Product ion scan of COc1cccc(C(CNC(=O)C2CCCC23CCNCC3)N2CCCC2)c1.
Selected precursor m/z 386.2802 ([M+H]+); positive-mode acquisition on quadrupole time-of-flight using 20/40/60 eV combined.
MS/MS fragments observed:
m/z=123.081, I=40 / m/z=150.092, I=15 / m/z=166.123, I=100 / m/z=272.165, I=49 / m/z=315.207, I=51 / m/z=386.281, I=78
